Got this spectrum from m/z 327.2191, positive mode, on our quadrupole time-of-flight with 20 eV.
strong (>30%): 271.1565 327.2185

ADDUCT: [M+H]+
NEUTRAL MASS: 326.2107
CANDIDATE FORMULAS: C19H26N4O (+3.6 ppm), C11H30N6O3S (+5.6 ppm), C18H30O5 (+7.7 ppm); 18 CHNOPSFCl formulas within 10 ppm
FORMULA: C19H26N4O
FRAGMENTS: 271.1565 C15H19N4O+
RDBE: 9
SMILES: CC1(c2ccccc2)CCCN(C(=O)c2ncn(C(C)(C)C)n2)C1
